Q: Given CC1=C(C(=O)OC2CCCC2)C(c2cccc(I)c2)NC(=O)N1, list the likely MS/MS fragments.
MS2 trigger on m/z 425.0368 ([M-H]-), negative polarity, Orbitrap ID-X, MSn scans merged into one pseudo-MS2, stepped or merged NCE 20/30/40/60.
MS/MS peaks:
mz 41.998 | intensity 184 | label CNO-; mz 108.033 | intensity 57 | label C5H4N2O-; mz 109.041 | intensity 543 | label C5H5N2O-; mz 126.904 | intensity 286 | label I-; mz 153.030 | intensity 218 | label C6H5N2O3-; mz 221.093 | intensity 1000 | label C11H13N2O3-; mz 425.036 | intensity 275 | label C17H18IN2O3-
